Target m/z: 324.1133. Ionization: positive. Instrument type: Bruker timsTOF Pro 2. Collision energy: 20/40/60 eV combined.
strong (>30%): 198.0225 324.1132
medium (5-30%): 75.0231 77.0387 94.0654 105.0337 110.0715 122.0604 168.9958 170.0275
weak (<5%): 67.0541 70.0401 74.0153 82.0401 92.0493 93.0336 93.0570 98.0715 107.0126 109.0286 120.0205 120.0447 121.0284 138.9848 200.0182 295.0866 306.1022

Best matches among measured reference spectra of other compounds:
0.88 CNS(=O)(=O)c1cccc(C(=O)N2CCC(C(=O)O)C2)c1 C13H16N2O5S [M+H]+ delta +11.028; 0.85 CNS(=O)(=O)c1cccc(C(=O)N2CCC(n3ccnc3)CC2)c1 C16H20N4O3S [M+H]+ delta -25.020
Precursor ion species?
[M+H]+
Provide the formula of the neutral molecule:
C13H17N5O3S
For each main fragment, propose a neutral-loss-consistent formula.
198.0225 C8H8NO3S+, 170.0275 C7H8NO2S+, 168.9958 C7H5O3S+, 122.0604 C7H8NO+, 110.0715 C5H8N3+
Precursor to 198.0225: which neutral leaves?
C5H10N4
Which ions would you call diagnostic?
105.0337 = benzoyl, 77.0387 = phenyl
Please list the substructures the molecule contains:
amide; sulfonamide; benzene ring
Proposed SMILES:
CCn1cnnc1CNC(=O)c1cccc(S(=O)(=O)NC)c1
